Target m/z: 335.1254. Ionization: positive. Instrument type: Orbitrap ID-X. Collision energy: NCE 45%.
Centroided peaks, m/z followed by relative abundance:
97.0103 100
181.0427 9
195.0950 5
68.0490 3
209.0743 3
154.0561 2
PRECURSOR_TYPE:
[M+H]+
Molecule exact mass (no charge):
334.1178
Anyone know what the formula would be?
C17H14N6O2
How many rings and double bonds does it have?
14
Tentative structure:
c12ccc(C(=O)NCc3nnc4ccc(OC)nn34)cc1cccn2
